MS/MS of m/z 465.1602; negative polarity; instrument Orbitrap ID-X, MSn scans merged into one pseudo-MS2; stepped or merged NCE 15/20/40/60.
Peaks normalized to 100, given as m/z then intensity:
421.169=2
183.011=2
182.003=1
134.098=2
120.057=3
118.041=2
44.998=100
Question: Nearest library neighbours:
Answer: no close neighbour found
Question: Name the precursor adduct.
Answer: [M+HCOO]-
Question: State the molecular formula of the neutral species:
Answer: C23H24N4O2S
Question: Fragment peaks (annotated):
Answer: 120.057 C6H6N3-
Question: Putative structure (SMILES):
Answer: Cc1ccccc1CN(c1ccc(C(C)C)cc1)S(=O)(=O)c1cccn2cnnc12
